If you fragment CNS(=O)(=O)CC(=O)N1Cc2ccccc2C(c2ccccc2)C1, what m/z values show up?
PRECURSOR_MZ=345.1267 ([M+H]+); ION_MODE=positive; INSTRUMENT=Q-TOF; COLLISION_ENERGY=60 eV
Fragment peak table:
High (30-100%):
115.0548, 178.0783, 130.0658, 91.0546, 132.0813, 117.0580
Mid (5-30%):
193.1001, 165.0703, 105.0702, 191.0858, 103.0547, 206.0970
Low (0-5%):
77.0389, 152.0630, 128.0631, 89.0393
Collision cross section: 174.2
